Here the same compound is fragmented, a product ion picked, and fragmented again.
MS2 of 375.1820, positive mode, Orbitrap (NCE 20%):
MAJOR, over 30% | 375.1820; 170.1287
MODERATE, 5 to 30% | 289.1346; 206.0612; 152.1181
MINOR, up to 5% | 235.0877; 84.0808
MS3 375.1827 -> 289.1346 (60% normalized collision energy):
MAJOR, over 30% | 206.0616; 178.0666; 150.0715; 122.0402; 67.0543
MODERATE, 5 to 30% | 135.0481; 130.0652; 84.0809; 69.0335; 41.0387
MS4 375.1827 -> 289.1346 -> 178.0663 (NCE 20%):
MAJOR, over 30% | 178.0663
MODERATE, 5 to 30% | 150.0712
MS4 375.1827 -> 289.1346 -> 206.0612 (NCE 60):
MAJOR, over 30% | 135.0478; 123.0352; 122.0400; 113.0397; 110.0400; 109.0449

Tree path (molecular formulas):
C19H24FN4O3+ -(C3H6N2O)-> C16H18FN2O2+ -(C6H9NO)-> C10H9FNO+
C19H24FN4O3+ -(C3H6N2O)-> C16H18FN2O2+ -(C5H9N)-> C11H9FNO2+
1. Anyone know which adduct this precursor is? [M+H]+
2. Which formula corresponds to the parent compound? C19H23FN4O3
3. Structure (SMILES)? O=C(C1CCN(c2ccc(F)cc2)C1=O)N1CCC(N2CCNC2=O)CC1
